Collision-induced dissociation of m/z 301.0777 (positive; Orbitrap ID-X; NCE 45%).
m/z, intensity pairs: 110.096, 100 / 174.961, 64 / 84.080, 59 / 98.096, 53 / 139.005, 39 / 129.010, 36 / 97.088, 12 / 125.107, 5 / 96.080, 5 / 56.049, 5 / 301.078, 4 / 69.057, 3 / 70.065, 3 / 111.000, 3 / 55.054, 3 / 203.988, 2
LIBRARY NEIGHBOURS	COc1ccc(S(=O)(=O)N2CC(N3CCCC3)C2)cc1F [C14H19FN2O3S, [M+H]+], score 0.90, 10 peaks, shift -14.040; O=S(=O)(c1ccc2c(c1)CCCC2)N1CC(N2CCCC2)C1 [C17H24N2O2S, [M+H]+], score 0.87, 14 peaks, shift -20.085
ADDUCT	[M+H]+
NEUTRAL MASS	300.0699
CANDIDATE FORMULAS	C13H17ClN2O2S (+1.7 ppm), C11H10F6N2O (+2.3 ppm), C7H12F3N6O2P (-2.4 ppm), C11H22ClO3PS (-3.9 ppm), C9H16O11 (+3.9 ppm); 30 CHNOPSFCl formulas within 5 ppm
FORMULA	C13H17ClN2O2S
SMILES	O=S(=O)(c1cccc(Cl)c1)N1CC(N2CCCC2)C1
